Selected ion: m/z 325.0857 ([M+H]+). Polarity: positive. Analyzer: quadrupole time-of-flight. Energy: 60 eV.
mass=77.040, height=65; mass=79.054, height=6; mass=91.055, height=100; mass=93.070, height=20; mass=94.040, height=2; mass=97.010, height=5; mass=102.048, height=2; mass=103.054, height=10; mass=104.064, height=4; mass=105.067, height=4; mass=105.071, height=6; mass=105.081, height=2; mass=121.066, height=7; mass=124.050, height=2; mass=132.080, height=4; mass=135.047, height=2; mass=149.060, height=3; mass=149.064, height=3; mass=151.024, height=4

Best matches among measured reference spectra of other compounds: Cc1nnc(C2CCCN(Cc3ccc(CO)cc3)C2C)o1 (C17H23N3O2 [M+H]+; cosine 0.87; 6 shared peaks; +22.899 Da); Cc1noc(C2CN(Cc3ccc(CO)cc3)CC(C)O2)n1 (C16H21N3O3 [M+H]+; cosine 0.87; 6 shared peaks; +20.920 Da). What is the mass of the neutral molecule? 324.0780. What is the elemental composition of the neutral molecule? C14H16N2O5S. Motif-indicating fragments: 77.040 = phenyl. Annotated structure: CCc1oncc1NS(=O)(=O)c1cc(C)c(C)c(C(=O)O)c1.
